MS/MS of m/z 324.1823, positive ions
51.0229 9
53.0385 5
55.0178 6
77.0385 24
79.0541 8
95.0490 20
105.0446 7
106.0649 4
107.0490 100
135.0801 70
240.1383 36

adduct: [M+H]+
formula: C18H21N5O
precursor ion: C18H22N5O+
smiles: CCOc1ccc(CNc2ccc(CNc3ncn[nH]3)cc2)cc1
instrument: Orbitrap ID-X, MSn scans merged into one pseudo-MS2
collision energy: stepped or merged NCE 20/30/40/60
